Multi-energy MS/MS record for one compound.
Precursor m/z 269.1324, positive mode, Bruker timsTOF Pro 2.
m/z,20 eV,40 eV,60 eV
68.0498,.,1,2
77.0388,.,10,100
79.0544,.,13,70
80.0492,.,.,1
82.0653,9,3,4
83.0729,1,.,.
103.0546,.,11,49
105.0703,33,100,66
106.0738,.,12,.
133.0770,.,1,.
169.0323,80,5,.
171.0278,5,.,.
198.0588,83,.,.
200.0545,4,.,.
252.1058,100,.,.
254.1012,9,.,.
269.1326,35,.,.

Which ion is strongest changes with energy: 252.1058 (C13H18NO2S+) at the low end, 77.0388 (C6H5+) at the high end.
Q: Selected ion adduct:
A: [M+H]+
Q: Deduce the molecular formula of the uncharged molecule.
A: C13H20N2O2S
Q: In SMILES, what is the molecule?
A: Cc1ccc(S(=O)(=O)N2CCC(N)CC2)c(C)c1
